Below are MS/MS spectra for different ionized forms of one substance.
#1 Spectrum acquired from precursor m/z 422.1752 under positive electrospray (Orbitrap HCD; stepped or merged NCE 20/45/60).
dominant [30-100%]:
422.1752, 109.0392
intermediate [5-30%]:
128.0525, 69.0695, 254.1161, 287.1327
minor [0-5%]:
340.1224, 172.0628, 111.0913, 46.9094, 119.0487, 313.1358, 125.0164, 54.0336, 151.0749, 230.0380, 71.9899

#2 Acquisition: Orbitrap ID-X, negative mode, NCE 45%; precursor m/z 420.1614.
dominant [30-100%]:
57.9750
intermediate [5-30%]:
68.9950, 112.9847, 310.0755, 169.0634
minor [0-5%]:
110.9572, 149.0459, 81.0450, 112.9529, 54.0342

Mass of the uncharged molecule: 421.1679 from 422.1752 as [M+H]+, 421.1687 from 420.1614 as [M-H]-.
Formula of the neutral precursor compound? C21H23N7OS
What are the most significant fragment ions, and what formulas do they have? from the [M+H]+ precursor, 340.1224 C17H18N5OS+, 109.0392 C5H5N2O+, 69.0695 C5H9+
Give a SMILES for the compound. Cc1cccc(-c2nc3sc(N4CCCCC4)nn3c2NC(=O)c2ccnn2C)c1
